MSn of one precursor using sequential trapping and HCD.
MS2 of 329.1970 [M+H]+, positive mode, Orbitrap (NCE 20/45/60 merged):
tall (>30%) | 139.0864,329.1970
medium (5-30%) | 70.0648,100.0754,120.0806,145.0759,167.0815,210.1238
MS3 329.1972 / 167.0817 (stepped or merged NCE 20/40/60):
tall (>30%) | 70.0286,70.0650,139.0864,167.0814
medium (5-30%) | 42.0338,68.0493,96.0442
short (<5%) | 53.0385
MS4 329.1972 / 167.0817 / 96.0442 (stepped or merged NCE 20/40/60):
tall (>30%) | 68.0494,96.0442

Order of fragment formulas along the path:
C18H25N4O2+, minus C10H14N2 gives C8H11N2O2+, minus C3H5NO gives C5H6NO+
formula: C18H24N4O2
smiles: O=C1C2CCCN2C(=O)N1CCN1CCN(c2ccccc2)CC1
